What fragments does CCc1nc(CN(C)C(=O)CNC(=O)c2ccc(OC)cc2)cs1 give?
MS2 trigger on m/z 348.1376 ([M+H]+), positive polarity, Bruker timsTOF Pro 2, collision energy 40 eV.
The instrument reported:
77.039|38 [C6H5+] 107.050|45 [C7H7O+] 126.038|802 [C6H8NS+] 135.044|999 [C8H7O2+] 157.080|101 [C7H13N2S+]
CCS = 179.4
